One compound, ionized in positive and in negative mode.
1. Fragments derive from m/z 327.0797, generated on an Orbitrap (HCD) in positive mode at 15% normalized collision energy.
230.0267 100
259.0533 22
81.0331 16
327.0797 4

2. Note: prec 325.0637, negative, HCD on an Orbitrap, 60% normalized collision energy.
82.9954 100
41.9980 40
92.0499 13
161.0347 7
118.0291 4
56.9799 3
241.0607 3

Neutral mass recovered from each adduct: 326.0724 from 327.0797 as [M+H]+, 326.0710 from 325.0637 as [M-H]-.
1. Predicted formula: C17H14N2O3S
2. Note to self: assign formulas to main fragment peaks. from the [M-H]- precursor, 161.0347 C8H5N2O2-; 118.0291 C7H4NO-; 92.0499 C6H6N-; 82.9954 C4H3S-; 41.9980 CNO-
3. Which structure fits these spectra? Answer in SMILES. O=C(NCc1ccco1)c1cccc(NC(=O)c2cccs2)c1
4. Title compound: N-(3-{[(2-furylmethyl)amino]carbonyl}phenyl)-2-thiophenecarboxamide
